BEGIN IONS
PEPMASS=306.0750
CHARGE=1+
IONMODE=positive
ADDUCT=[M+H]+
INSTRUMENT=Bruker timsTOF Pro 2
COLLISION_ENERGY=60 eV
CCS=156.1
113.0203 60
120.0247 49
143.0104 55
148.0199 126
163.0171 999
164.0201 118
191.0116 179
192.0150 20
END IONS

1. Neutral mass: 305.0675
2. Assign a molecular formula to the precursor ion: C13H12F4NO3+
3. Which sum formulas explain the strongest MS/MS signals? 191.0116 C8H3F4O+, 163.0171 C7H3F4+, 143.0104 C7H2F3+, 120.0247 C7H3FN+
4. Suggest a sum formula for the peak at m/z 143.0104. C7H2F3+
5. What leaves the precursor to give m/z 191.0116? C5H9NO2
6. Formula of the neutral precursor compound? C13H11F4NO3
7. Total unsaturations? 7
8. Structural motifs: carboxylic acid, amide, benzene ring, pyrrolidine, trifluoromethyl, aryl fluoride
9. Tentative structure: O=C(O)C1CCN(C(=O)c2ccc(F)cc2C(F)(F)F)C1
